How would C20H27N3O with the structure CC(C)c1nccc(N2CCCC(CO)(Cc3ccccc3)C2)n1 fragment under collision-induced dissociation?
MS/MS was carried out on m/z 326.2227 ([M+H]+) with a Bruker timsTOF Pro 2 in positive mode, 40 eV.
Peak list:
mz,intensity,formula
326.223,100,C20H28N3O+
218.166,72,C13H20N3+
204.151,18,C12H18N3+
164.119,10,C9H14N3+
234.161,8,C13H20N3O+
151.111,8,C10H15O+
150.103,4,C8H12N3+
138.103,3,C7H12N3+
CCS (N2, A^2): 181.7
